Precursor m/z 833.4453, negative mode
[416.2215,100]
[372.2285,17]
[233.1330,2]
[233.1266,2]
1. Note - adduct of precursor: [2M-H]-
2. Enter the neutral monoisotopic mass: 417.2264
3. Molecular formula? C22H31N3O5
4. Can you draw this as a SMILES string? Cc1ccc(C(=O)NC(C(=O)NC2CCN(C(C(=O)O)C(C)C)C2=O)C(C)C)cc1
5. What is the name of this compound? 3-methyl-2-(3-{3-methyl-2-[(4-methylphenyl)formamido]butanamido}-2-oxopyrrolidin-1-yl)butanoic acid
6. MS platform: Bruker timsTOF Pro 2
7. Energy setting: 20/40/60 eV combined
8. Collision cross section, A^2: 272.1
